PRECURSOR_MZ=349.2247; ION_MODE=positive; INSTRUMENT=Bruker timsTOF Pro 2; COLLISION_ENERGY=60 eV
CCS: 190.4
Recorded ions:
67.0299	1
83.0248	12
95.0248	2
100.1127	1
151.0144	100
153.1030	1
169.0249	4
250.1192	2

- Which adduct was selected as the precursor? [M+H]+
- Theoretical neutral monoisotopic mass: 348.2161
- Elemental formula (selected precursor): C18H29N4O3+
- Main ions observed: 151.0144 C6H3N2O3+
- The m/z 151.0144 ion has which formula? C6H3N2O3+
- Which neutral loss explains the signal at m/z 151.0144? C12H26N2
- Formula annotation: C18H28N4O3
- Equivalents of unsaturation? 7
- Groups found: amide, pyrrolidine, pyrazole
- Propose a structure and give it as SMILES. Cn1nc(C(=O)N2CCC(C)(C)C2)c(O)c1C(=O)N1CCC(C)(C)C1
